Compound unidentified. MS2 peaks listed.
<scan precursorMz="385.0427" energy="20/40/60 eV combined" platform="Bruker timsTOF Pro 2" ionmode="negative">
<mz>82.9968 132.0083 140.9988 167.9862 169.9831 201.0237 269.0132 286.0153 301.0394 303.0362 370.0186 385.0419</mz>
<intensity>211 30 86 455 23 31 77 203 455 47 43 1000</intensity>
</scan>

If [M-H]- is correct, the neutral compound is 385.0427 + 1.0073 = 386.0500 Da.
Taking C19H15ClN2O3S from the 220 candidates at 10 ppm (+2.0 ppm error, RDBE 13).
Subformula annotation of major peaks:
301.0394 C15H10ClN2O3-, loss of C4H4S
286.0153 C14H7ClN2O3-, loss of C5H7S
269.0132 C14H6ClN2O2-, loss of C5H8OS
167.9862 C7H3ClNO2-, loss of C12H11NOS
82.9968 C4H3S-, loss of C15H11ClN2O3
ID: COc1ccc(Cl)cc1NC(=O)c1ccc(NC(=O)c2cccs2)cc1  FORMULA: C19H15ClN2O3S
